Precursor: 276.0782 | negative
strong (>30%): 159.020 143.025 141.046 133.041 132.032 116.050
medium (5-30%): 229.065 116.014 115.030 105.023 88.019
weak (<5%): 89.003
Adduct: [M-H]-
Formula: C16H11N3O2
Rdbe: 13
Smiles: c12ccc(C(=O)Nc3cc(C#N)ccc3O)cc1cc[nH]2
Instrument: Bruker timsTOF Pro 2
Collision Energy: 60 eV
Ccs: 168.0
